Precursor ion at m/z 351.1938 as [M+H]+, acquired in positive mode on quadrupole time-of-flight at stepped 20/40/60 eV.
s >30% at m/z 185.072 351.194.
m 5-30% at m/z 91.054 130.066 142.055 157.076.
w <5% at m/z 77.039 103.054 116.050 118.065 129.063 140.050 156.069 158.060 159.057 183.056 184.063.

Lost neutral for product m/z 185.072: C8H14N4. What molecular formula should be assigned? C19H22N6O. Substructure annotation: amide; benzene ring; pyrazole. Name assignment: 1-(2-methylphenyl)-4-[3-(propan-2-yl)-5H,6H,7H,8H-[1,2,4]triazolo[4,3-a]pyrazine-7-carbonyl]-1H-pyrazole. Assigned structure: Cc1ccccc1-n1cc(C(=O)N2CCn3c(nnc3C(C)C)C2)cn1.
